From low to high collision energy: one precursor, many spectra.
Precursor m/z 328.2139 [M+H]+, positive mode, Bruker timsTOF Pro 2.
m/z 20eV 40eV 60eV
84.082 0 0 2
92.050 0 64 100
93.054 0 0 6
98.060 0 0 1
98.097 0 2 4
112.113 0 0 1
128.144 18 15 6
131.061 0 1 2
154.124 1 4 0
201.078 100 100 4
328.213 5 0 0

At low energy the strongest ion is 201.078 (C10H9N4O+), but at high energy 92.050 (C6H6N+) outgrows it.
Major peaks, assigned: 201.078 C10H9N4O+, 128.144 C8H18N+, 92.050 C6H6N+. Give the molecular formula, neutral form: C18H25N5O. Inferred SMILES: CCC1CCCN(C(=O)Nc2ccnn2Cc2ccccn2)CC1.
